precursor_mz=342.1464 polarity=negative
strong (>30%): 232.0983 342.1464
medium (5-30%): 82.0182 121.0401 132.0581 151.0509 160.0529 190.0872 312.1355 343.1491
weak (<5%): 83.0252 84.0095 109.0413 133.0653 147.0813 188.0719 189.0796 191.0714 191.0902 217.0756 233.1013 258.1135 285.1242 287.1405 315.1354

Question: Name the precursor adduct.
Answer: [M-H]-
Question: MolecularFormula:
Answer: C18H21N3O4
Question: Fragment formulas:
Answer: 312.1355 C17H18N3O3-; 232.0983 C13H14NO3-; 190.0872 C11H12NO2-; 160.0529 C8H6N3O-; 151.0509 C7H7N2O2-; 132.0581 C7H6N3-; 121.0401 C6H5N2O-; 82.0182 C3H2N2O-
Question: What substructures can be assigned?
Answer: amide, methoxy, benzene ring, pyrazole
Question: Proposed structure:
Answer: C1(c2cc(C(=O)NC3COCC3Oc3cn[nH]c3)ccc2OC)CC1
Question: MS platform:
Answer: Bruker timsTOF Pro 2
Question: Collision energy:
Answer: stepped 20/40/60 eV
Question: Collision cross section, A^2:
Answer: 185.8
